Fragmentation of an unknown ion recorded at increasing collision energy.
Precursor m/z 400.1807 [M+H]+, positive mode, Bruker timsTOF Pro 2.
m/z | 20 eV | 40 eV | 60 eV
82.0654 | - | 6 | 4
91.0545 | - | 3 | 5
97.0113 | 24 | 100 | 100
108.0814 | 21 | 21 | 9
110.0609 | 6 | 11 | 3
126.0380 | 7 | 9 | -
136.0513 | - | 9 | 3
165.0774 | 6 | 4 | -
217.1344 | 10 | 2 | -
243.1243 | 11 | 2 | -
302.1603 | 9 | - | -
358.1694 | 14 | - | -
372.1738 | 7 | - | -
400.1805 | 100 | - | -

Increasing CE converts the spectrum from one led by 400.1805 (C20H26N5O2S+) to one led by 97.0113 (C5H5S+).
formula	C20H25N5O2S
smiles	C=CCn1cc(C(=O)N2CCC3(CC2)CC3N(Cc2ccsc2)C(C)=O)nn1
